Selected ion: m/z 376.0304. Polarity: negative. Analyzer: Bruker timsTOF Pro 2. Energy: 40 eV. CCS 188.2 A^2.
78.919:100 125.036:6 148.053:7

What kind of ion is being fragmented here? [M-H]-
Monoisotopic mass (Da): 377.0375
Best-fit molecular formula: C16H16BrN3O3
Key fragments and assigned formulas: 148.053 C7H6N3O-; 125.036 C5H5N2O2-; 78.919 Br-
Title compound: 5-{[1-(2-bromophenyl)cyclobutyl]carbamoyl}-1-methyl-1H-pyrazole-3-carboxylic acid
Suggested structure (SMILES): Cn1nc(C(=O)O)cc1C(=O)NC1(c2ccccc2Br)CCC1
